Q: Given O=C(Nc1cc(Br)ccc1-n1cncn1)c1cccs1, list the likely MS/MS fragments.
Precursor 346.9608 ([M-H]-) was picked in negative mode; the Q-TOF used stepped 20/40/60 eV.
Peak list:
strong (>30%): 346.961 [C13H8BrN4OS-] 235.947
medium (5-30%): 262.957 [C9H4BrN4O-] 82.996 [C4H3S-] 78.919 [Br-] 156.020 319.951
weak (<5%): 68.026 [C2H2N3-]
Collision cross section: 165.8
